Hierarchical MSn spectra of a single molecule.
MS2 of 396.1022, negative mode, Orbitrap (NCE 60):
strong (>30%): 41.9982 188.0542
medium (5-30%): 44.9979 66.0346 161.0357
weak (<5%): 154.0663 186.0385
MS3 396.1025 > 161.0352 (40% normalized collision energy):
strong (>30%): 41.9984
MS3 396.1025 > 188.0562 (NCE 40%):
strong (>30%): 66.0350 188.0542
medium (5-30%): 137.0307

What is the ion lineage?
C20H18N3O4S- -(C12H13NO2S)-> C8H5N2O2-
1. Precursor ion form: [M+HCOO]-
2. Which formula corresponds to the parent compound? C19H17N3O2S
3. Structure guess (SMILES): NC(=O)c1cccc(NC(=O)c2c(-n3cccc3)sc3c2CCC3)c1
